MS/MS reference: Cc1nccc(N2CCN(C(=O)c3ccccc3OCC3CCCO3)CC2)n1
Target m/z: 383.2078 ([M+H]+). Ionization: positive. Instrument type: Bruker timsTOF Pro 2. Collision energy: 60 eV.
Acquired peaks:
83.050; 60 <C5H7O+>
121.029; 98 <C7H5O2+>
122.072; 100 <C6H8N3+>
136.088; 67 <C7H10N3+>
177.114; 93 <C9H13N4+>
179.130; 94 <C9H15N4+>
190.087; 52 <C11H12NO2+>
Collision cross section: 183.1
